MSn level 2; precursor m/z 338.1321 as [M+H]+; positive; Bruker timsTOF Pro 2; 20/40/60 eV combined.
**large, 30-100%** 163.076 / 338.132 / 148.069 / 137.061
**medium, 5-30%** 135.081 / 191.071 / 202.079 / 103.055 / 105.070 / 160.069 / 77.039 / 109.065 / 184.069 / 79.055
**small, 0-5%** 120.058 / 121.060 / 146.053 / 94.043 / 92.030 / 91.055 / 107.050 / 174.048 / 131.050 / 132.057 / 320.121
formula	C16H17F2N3O3
smiles	C1c2ccc(OC)cc2OCC1C(=O)Nc1cnn(CC(F)F)c1
